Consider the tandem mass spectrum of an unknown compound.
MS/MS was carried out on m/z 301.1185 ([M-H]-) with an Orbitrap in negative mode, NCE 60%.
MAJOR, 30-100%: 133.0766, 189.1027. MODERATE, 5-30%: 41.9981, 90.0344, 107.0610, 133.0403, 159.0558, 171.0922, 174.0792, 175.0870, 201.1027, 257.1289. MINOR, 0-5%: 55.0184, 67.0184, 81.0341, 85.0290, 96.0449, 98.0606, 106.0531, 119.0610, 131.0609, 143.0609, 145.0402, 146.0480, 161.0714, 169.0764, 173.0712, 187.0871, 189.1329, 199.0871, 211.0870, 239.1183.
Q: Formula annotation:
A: C16H18N2O4
Q: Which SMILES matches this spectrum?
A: O=C1CCCCN1c1cccc(NC(=O)C2(C(=O)O)CC2)c1
